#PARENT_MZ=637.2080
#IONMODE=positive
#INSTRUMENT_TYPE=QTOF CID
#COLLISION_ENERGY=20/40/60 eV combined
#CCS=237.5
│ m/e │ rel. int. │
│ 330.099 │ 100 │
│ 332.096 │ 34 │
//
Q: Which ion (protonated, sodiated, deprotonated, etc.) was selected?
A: [2M+Na]+
Q: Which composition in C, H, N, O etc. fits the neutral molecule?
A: C15H18ClN3O2
